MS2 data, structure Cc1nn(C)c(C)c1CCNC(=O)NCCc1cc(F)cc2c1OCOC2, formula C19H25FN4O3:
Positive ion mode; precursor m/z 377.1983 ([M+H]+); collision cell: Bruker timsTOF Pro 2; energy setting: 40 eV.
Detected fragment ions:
MAJOR, > 30 %: 137.1076 [C8H13N2+] 151.0561 [C9H8FO+] 180.1138. MODERATE, 5–30 %: 123.0609 [C8H8F+] 154.1344 [C8H16N3+]. MINOR, ≤ 5 %: 168.0824 [C9H11FNO+].
